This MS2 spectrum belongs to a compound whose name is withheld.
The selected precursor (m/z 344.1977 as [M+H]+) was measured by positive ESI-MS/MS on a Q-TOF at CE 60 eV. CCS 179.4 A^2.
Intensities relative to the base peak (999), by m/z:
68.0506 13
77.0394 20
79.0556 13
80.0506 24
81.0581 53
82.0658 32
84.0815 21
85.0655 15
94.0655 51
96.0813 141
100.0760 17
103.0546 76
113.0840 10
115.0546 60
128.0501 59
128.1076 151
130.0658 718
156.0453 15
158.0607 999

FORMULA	C19H25N3O3
SMILES	COC1CC(CN(C)C(=O)Cc2cc3ccccc3[nH]c2=O)N(C)C1
